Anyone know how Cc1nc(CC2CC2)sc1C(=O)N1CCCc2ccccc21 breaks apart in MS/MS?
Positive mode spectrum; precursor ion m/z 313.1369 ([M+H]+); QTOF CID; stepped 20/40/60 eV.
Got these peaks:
+++ [over 30%]:
313.139 [C18H21N2OS+]
++ [5 to 30%]:
186.092,180.049 [C9H10NOS+],172.077,132.045 [C8H6NO+]
+ [up to 5%]:
152.054 [C8H10NS+],133.089 [C9H11N+]
CCS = 174.2
